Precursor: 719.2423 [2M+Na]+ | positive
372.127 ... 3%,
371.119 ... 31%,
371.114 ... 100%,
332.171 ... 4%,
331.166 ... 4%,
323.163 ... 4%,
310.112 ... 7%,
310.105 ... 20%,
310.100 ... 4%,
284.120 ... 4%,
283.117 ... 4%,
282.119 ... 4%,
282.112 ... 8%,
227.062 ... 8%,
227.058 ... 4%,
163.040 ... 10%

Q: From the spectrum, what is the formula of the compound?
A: C16H20N4O3S
Q: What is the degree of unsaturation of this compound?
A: 9
Q: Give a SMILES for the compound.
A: CC(C)S(=O)(=O)CC(=O)N1CC(n2cc(-c3ccccc3)nn2)C1
Q: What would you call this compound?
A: 1-[3-(4-phenyl-1H-1,2,3-triazol-1-yl)azetidin-1-yl]-2-(propane-2-sulfonyl)ethan-1-one
Q: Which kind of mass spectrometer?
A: Bruker timsTOF Pro 2
Q: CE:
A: 40 eV
Q: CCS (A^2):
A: 254.1
